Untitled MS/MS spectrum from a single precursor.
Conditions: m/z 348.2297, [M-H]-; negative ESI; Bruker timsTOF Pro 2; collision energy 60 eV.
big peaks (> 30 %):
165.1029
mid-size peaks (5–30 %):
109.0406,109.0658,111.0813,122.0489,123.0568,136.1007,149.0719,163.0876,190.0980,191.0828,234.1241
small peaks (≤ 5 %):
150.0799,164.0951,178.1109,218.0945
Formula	C19H31N3O3
Smiles	Cc1nc(C(C)(C)C)[nH]c(=O)c1C(=O)NCCOC1CCCCC1C
